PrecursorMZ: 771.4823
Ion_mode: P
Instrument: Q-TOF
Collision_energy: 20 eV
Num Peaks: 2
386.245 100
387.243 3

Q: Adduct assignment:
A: [2M+H]+
Q: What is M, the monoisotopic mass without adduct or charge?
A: 385.2365
Q: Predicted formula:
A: C22H31N3O3
Q: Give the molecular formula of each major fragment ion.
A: 386.245 C22H32N3O3+
